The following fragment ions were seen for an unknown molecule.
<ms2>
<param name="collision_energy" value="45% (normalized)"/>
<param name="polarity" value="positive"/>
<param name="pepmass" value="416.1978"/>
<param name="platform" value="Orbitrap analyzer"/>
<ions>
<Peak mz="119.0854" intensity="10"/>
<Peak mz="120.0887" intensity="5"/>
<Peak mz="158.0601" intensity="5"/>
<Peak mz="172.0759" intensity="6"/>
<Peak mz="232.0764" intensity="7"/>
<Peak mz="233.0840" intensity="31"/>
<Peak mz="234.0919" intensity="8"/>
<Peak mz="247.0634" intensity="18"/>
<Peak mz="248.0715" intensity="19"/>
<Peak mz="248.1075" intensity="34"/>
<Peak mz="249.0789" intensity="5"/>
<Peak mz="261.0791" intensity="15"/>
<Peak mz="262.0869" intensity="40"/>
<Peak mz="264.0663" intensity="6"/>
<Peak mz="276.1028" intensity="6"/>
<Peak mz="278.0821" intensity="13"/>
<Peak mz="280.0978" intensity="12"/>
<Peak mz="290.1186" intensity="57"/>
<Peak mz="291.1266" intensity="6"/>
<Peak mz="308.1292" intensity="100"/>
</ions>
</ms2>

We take [M+H]+, so the intact neutral weighs 416.1978 - 1.0073 = 415.1905 Da.
Mass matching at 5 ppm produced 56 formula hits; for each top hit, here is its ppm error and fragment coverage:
C18H25N9OS +0.6 ppm, 98%
C16H27FN7O3P +2.0 ppm, 92%
C25H25N3O3 +2.2 ppm, 99%
C15H23F2N9O3 +3.2 ppm, 91%
Rather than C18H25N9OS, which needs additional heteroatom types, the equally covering C25H25N3O3 is selected (+2.2 ppm, RDBE 15).
Breaking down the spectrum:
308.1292 C19H18NO3+, loss of C6H8N2
290.1186 C19H16NO2+, loss of C6H10N2O
280.0978 C17H14NO3+, loss of C8H12N2
278.0821 C17H12NO3+, loss of C8H14N2
262.0869 C17H12NO2+, loss of C8H14N2O
261.0791 C17H11NO2+, loss of C8H15N2O
248.1075 C17H14NO+, loss of C8H12N2O2
248.0715 C16H10NO2+, loss of C9H16N2O
233.0840 C16H11NO+, loss of C9H15N2O2
Pretty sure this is c1cnc(NC(c2ccc(OC)c(OCC)c2)c2ccc3cccnc3c2O)cc1C - formula checks out as C25H25N3O3.
